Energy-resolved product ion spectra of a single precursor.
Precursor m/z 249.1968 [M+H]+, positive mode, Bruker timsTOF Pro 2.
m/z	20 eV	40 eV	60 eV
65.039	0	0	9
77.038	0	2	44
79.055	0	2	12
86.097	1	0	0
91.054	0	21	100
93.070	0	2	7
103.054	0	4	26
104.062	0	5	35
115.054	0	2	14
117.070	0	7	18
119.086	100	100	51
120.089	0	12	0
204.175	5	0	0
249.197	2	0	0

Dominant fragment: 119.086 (C9H11+) at low energy, 91.054 (C7H7+) at high energy.
Provide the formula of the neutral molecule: C15H24N2O. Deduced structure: Cc1ccc(CNC(C)(C(N)=O)C(C)C)cc1C.
